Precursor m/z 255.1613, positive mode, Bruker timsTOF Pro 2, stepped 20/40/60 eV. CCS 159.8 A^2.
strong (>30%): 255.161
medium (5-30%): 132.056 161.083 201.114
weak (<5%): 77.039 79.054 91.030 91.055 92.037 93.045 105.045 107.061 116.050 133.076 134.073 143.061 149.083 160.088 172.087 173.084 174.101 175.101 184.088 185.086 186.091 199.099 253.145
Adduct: [M+H]+
Formula: C15H18N4
Smiles: Cc1nc(N2CC3CC=CCC3C2)c2cc[nH]c2n1
